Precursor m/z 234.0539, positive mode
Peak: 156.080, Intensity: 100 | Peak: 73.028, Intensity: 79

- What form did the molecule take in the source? [M+Na]+
- what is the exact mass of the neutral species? 211.0645
- Give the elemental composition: C10H10FNO3
- Structure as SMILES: c1(F)cccc(C(=O)O)c1N(C)C(C)=O
- MS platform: Orbitrap ID-X
- CE: NCE 30%
